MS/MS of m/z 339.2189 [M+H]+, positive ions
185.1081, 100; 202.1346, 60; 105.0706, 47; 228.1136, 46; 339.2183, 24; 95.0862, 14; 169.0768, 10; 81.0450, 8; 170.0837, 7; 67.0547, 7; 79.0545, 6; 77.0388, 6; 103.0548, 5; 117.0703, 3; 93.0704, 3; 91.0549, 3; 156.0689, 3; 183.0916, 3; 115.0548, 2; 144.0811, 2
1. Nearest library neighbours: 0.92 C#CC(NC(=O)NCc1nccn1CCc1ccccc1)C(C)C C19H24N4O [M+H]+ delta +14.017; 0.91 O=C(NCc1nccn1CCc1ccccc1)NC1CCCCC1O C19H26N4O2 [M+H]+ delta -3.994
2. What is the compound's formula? C20H26N4O
3. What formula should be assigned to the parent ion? C20H27N4O+
4. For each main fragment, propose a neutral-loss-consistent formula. 228.1136 C13H14N3O+, 202.1346 C12H16N3+, 185.1081 C12H13N2+, 105.0706 C8H9+, 95.0862 C7H11+
5. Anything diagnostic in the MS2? 77.0388 = phenyl
6. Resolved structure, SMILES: O=C(NCc1nccn1CCc1ccccc1)NC(C1CC1)C1CC1
7. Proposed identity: 3-(dicyclopropylmethyl)-1-{[1-(2-phenylethyl)-1H-imidazol-2-yl]methyl}urea
8. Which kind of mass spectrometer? Bruker timsTOF Pro 2
9. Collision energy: 20/40/60 eV combined
10. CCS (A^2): 181.7
